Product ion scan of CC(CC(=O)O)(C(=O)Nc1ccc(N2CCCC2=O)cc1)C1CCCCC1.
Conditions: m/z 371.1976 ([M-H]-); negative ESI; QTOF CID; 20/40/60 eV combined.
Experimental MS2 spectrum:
371.199: 100, 175.088: 63, 327.207: 19, 195.102: 19, 353.187: 8, 151.113: 8, 270.100: 5, 112.017: 2
Collision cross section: 201.4
